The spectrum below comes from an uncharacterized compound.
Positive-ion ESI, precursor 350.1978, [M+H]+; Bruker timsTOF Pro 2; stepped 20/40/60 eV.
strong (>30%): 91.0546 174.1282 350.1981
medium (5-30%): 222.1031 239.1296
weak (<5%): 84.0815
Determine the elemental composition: C20H23N5O
Annotation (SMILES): O=C(NCc1nc2cccnc2[nH]1)C1CCCCN1Cc1ccccc1
